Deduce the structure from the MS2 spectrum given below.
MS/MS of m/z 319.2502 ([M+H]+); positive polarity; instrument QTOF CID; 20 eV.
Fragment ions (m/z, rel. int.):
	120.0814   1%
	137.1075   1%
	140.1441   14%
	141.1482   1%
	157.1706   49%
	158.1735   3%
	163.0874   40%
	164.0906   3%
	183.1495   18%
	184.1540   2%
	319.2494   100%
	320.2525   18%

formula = C18H30N4O
smiles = Cc1cc(C)c(CNC(=O)NCC2N(C)CCCC2(C)C)cn1
